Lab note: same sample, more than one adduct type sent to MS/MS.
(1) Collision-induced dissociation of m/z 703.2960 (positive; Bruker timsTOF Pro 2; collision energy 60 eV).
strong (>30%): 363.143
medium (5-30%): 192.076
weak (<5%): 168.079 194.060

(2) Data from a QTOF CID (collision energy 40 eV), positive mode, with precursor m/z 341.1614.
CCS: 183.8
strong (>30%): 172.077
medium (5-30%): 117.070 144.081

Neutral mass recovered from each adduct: 340.1534 from 703.2960 as [2M+Na]+, 340.1541 from 341.1614 as [M+H]+.
Assigned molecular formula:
C18H20N4O3
Formula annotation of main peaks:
from the [M+H]+ precursor, 172.077 C11H10NO+; 144.081 C10H10N+
Identify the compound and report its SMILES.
c1(C)nnc(C2CN(C(=O)c3cc4c(C)cc(C)cc4[nH]3)CCO2)o1
